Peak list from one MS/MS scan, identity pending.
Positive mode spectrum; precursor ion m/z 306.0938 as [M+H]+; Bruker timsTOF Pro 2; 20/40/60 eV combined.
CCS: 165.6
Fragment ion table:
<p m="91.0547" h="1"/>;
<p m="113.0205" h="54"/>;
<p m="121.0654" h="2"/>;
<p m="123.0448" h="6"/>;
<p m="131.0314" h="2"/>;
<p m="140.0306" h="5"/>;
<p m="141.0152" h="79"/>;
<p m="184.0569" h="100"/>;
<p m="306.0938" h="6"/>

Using [M+H]+, the arithmetic 306.0938 - 1.0073 gives 305.0865 Da for M.
50 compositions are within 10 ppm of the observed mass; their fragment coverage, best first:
C16H13F2NO3 +0.6 ppm, 100%
C11H19N3O3S2 -0.9 ppm, 100%
C10H15N3O8 +2.0 ppm, 100%
C11H11N7O4 -2.4 ppm, 100%
C13H14F3NO4 -3.2 ppm, 100%
Fragment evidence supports C16H13F2NO3 and C10H15N3O8 equally; accepted formula C16H13F2NO3 at +0.6 ppm with RDBE 10.
So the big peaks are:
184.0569 C9H8F2NO+, loss of C7H6O2
141.0152 C7H3F2O+, loss of C9H11NO2
140.0306 C7H4F2N+, loss of C9H10O3
113.0205 C6H3F2+, loss of C10H11NO3
Bond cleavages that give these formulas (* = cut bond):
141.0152 *C(=O)c1cc(F)cc(F)c1
113.0205 *c1cc(F)cc(F)c1
Solution: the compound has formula C16H13F2NO3 and SMILES O=C(c1cc(F)cc(F)c1)N1CCOc2cc(O)ccc2C1.
